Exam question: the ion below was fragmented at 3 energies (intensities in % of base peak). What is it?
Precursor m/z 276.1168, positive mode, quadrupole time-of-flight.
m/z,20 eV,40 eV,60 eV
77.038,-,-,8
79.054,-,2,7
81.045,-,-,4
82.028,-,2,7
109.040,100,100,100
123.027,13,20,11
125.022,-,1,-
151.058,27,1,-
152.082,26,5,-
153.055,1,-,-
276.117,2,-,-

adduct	[M+H]+
formula	C14H17N3OS
smiles	Cc1ccc(SCCNC(=O)c2cnn(C)c2)cc1
